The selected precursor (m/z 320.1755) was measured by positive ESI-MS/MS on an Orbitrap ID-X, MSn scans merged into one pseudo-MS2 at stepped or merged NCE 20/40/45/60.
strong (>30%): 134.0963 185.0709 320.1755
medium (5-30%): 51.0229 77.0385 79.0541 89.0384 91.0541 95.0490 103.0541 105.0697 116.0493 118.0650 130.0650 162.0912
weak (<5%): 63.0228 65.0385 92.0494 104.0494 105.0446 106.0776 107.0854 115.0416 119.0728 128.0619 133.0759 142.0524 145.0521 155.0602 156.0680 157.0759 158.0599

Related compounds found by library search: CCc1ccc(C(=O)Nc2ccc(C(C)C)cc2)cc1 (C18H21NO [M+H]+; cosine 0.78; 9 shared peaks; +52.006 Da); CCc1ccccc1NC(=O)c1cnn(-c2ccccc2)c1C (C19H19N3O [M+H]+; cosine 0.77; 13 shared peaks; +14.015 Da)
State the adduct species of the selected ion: [M+H]+
Neutral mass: 319.1685
Candidate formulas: C10H19F2N9O (+0.5 ppm), C20H21N3O (-0.7 ppm), C12H25N5O3S (+1.3 ppm), C12H23ClFN7 (-1.6 ppm), C13H18FN9 (+4.1 ppm); 11 CHNOPSFCl formulas within 5 ppm
Give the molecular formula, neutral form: C20H21N3O
Assign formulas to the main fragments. 185.0709 C11H9N2O+, 162.0912 C10H12NO+, 134.0963 C9H12N+, 118.0650 C8H8N+, 77.0385 C6H5+
Candidate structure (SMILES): Cc1ccc(N(C)C(=O)c2cnn(-c3ccccc3)c2C)c(C)c1
